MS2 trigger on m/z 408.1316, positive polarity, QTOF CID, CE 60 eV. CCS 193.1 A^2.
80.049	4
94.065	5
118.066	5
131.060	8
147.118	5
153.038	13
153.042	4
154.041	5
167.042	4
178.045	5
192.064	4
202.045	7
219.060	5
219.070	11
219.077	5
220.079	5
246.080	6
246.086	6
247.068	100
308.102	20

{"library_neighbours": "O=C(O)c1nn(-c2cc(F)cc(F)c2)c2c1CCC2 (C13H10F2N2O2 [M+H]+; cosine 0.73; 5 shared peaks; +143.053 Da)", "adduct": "[M+Na]+", "neutral_mass": "385.1413", "formula": "C18H19F4N3O2", "fragments": "247.068 C13H9F2N2O+, 246.080 C11H11F2N3Na+, 118.066 C5H9FNO+", "smiles": "COCCN(CC(F)F)C(=O)c1nn(-c2ccc(F)c(F)c2)c2c1CCC2"}
